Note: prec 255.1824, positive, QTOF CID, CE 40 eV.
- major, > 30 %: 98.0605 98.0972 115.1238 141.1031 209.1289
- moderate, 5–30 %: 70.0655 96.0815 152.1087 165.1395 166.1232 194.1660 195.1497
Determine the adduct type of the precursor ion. [M+H]+. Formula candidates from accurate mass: C9H23FN4O3 (-1.2 ppm), C12H22N4O2 (+3.3 ppm), C7H23ClN8 (+6.7 ppm). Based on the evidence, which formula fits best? C12H22N4O2. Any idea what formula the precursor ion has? C12H23N4O2+. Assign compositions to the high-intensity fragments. 141.1031 C7H13N2O+, 115.1238 C6H15N2+, 98.0972 C6H12N+. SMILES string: NC(=O)NCC1CCCCN1C(=O)C1CCNC1.
